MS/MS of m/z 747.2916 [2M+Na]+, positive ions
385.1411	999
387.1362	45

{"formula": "C18H23ClN4O2", "instrument": "Bruker timsTOF Pro 2", "collision_energy": "40 eV", "ccs": "280.6"}
